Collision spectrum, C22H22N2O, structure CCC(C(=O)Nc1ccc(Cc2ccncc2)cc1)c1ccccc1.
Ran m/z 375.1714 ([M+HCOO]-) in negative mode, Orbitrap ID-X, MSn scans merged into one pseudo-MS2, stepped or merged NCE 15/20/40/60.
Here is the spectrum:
44.998=14; 106.066=3 "C7H8N-"; 117.071=5 "C9H9-"; 119.087=20 "C9H11-"; 183.093=5 "C12H11N2-"; 209.072=13 "C13H9N2O-"; 329.166=100 "C22H21N2O-"
